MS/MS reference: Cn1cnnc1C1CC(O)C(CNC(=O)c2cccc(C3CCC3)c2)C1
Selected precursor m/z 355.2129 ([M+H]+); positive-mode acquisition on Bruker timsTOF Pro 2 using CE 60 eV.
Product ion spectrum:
intense (>30%): 103.055, 131.050, 159.082
moderate (5-30%): 77.039, 91.055, 116.063, 131.087, 146.073, 147.080, 162.104
faint (<5%): 79.055, 84.056, 97.065, 102.047, 115.055, 121.065, 129.070
Ion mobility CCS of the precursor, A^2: 194.0
